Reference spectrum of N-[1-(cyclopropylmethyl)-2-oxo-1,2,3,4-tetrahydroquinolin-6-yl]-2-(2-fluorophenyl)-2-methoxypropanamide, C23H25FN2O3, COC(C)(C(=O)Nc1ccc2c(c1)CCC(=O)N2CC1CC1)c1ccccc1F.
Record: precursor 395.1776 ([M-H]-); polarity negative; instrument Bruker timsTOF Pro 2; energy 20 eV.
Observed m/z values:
Peak m/z, Height, Annotation
343.147, 94, C19H20FN2O3-
344.153, 59, C22H20N2O2-
345.161, 29, C22H21N2O2-
373.156, 33, 
375.172, 999, C23H23N2O3-
Collision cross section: 203.9
